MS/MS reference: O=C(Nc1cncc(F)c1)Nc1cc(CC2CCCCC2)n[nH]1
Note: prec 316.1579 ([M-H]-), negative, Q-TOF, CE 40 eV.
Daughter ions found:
MZ:204.1148; rel:100; id:C11H14N3O- / MZ:178.1354; rel:15; id:C10H16N3- / MZ:121.0287; rel:11; id:C5H3N3O- / MZ:111.0364; rel:6; id:C5H4FN2-
CCS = 183.6
